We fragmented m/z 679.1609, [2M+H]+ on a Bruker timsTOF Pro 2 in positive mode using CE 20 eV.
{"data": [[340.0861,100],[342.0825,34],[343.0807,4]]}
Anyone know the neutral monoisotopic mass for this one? 339.0775. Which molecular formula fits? C18H14ClN3O2.
